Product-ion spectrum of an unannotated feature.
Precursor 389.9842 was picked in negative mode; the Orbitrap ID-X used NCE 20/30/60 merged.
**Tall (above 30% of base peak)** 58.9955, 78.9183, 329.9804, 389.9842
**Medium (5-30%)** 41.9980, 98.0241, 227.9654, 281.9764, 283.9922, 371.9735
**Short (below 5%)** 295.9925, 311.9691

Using [M-H]-, the arithmetic 389.9842 + 1.0073 gives 390.9915 Da for M.
The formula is C14H18BrNO3S2 (+0.8 ppm, RDBE 6).
Assigned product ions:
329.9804 C12H13BrNO3S-, loss of C2H4S
283.9922 C11H11BrNO3-, loss of C3H6S2
78.9183 Br-, loss of C14H17NO3S2; bromide
58.9955 C2H3S-, loss of C12H14BrNO3S
41.9980 CNO-, loss of C13H17BrO2S2; cyanate
Verdict: COc1ccc(Br)c(C(=O)NCC2(O)CSCCSC2)c1 (formula C14H18BrNO3S2).
